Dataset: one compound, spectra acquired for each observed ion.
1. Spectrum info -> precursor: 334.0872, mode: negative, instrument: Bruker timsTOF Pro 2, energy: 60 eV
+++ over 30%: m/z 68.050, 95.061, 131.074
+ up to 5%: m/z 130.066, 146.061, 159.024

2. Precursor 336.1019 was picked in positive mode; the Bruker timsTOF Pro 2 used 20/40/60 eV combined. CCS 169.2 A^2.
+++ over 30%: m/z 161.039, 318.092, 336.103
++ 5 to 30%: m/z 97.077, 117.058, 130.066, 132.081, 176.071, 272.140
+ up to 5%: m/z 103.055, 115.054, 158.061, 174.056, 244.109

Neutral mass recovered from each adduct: 335.0945 from 334.0872 as [M-H]-, 335.0946 from 336.1019 as [M+H]+.
FORMULA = C15H17N3O4S
FRAGMENTS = from the [M-H]- precursor, 146.061 C9H8NO-; 131.074 C9H9N-; 95.061 C5H7N2-
SMILES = c1nn(C)c(S(=O)(=O)N2CCCc3c(C(=O)O)cccc32)c1C
